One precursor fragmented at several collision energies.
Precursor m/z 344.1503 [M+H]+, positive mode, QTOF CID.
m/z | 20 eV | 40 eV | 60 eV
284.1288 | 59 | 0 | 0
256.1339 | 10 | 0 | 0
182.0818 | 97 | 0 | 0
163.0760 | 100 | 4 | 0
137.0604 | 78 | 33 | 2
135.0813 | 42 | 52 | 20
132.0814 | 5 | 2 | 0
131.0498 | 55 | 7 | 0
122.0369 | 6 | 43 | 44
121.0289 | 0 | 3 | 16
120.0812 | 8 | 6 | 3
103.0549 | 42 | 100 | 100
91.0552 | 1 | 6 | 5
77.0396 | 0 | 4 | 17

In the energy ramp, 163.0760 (C10H11O2+) starts as the base peak and 103.0549 (C8H7+) ends as it.
1. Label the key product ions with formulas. 284.1288 C17H18NO3+; 182.0818 C9H12NO3+; 163.0760 C10H11O2+; 137.0604 C8H9O2+; 135.0813 C9H11O+; 131.0498 C9H7O+; 122.0369 C7H6O2+; 121.0289 C7H5O2+
2. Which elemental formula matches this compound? C19H21NO5
3. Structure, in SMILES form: COC(=O)C(C)(NC(=O)COc1ccccc1OC)c1ccccc1
